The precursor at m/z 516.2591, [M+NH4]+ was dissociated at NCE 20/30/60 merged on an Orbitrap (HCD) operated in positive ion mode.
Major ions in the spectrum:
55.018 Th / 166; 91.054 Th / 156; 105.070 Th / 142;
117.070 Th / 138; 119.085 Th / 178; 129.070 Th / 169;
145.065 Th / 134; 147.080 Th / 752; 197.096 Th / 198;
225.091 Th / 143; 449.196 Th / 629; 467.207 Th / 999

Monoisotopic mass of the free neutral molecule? 498.2254
What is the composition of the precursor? C28H38NO8+
Peak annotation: 467.207 C27H31O7+, 449.196 C27H29O6+, 197.096 C14H13O+, 147.080 C10H11O+, 129.070 C10H9+, 119.085 C9H11+, 91.054 C7H7+, 55.018 C3H3O+
What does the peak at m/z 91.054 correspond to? C7H7+
Seeing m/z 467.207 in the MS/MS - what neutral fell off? CH7NO
Formula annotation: C28H34O8
Rings/DBs: 12
Ontology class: Prenol lipids / Triterpenoids
Which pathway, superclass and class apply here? Terpenoids > Triterpenoids
Contained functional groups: ester, ketone, alcohol, methoxy, furan
Elucidated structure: C(C(=O)OC)C1C2(C)C3=C(C)C(c4ccoc4)CC3OC2C(O)C2C(C)(C(=O)OC)C=CC(=O)C21C
Title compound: Deacetylnimbin
Genus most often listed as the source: Azadirachta
